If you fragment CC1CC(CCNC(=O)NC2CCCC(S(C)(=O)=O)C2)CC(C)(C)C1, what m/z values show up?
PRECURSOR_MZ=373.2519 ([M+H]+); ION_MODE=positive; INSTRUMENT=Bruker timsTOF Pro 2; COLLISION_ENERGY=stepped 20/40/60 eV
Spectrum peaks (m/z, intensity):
above 30% of base peak: 81.070,178.090,373.252
5-30%: 79.054,81.000,97.101,98.097,170.191,180.087,213.197,293.259
below 5%: 83.085
CCS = 194.9
